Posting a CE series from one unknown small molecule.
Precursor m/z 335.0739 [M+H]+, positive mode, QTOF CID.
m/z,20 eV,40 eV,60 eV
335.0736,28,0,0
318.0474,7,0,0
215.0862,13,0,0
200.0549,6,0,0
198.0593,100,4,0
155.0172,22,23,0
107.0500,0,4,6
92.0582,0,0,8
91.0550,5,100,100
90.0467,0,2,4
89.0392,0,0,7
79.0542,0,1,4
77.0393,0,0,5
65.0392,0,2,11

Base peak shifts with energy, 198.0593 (C9H12NO2S+) first, then 91.0550 (C7H7+) at the top of the ramp.
Assigned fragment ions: 198.0593 C9H12NO2S+; 155.0172 C7H7O2S+; 91.0550 C7H7+
MolecularFormula: C12H18N2O5S2
Report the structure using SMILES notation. CC(C(N)=O)S(=O)(=O)Cc1cccc(S(=O)(=O)N(C)C)c1
Chemical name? 2-{[3-(dimethylsulfamoyl)phenyl]methanesulfonyl}propanamide
